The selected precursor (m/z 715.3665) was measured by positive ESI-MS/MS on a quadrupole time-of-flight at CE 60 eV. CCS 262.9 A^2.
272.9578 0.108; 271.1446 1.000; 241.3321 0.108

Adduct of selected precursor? [2M+Na]+
Composition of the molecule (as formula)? C19H26N2O4
Annotate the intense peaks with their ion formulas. 271.1446 C16H19N2O2+
Sum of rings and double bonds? 8
SMILES: Cc1ccccc1OC(C)C(=O)N1CCN(C(C(=O)O)C2CC2)CC1
